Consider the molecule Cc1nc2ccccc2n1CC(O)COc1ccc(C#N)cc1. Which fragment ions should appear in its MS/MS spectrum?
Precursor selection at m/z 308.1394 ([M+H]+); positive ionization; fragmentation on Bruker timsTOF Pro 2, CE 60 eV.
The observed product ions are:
      peak_mz INTENSITY [%]    annotation
-----------------------------------------
       65.039           2.5         C5H5+
       77.039           5.0         C6H5+
       92.050          18.3        C6H6N+
      102.034           9.1        C7H4N+
      104.050          15.5        C7H6N+
      131.061         100.0       C8H7N2+
      133.076          23.3       C8H9N2+
      145.077          30.5       C9H9N2+
      146.084          16.8      C9H10N2+
      157.077           6.4      C10H9N2+
      173.108           8.1     C11H13N2+
      175.087           3.0    C10H11N2O+
Ion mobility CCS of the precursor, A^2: 179.5
